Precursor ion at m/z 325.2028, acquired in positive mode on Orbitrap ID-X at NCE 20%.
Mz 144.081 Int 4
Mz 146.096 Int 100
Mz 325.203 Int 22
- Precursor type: [M+H]+
- Write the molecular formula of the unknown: C19H24N4O
- Fragment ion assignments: 146.096 C10H12N+, 144.081 C10H10N+
- Elucidated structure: CN1Cc2ccccc2C(NC(=O)c2ccnn2C2CCCC2)C1
